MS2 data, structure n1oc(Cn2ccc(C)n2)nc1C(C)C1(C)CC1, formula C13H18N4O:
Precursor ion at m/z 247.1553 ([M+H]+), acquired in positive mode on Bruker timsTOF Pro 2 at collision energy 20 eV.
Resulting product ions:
HIGH: [95.0613 [C5H7N2+]]
MID: [83.0864 [C6H11+] 125.1081 [C7H13N2+] 165.0780 [C7H9N4O+] 137.1086 [C8H13N2+] 247.1563 [C13H19N4O+] 123.0561 [C6H7N2O+] 108.0819]
LOW: [123.0927 [C7H11N2+] 96.0817]
